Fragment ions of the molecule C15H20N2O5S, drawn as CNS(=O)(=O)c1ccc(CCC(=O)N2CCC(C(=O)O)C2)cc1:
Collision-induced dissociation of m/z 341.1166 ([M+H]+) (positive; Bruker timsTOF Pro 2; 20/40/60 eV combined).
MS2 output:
341.1168   100 C15H21N2O5S+; 98.0607   58 C5H8NO+; 116.0714   50 C5H10NO2+; 323.1070   33 C15H19N2O4S+; 120.0815   19 C8H10N+; 246.1132   16 C14H16NO3+; 134.0976   15 C9H12N+; 142.0509   15 C6H8NO3+; 133.0658   14 C9H9O+; 310.0751   13 C14H16NO5S+; 262.1082   10; 259.1450   10; 275.1402   9; 283.0749   9 C12H15N2O4S+; 103.0551   7 C8H7+
